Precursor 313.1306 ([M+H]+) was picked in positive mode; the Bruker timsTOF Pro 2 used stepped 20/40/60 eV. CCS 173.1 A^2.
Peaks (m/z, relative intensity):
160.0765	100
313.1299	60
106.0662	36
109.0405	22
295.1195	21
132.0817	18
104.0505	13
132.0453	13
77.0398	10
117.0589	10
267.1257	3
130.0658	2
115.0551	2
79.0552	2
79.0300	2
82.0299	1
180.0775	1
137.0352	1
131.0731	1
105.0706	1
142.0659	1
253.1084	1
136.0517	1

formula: C16H16N4O3
smiles: COc1cncc(C(=O)NC2CCN(c3ccccc3)C2=O)n1
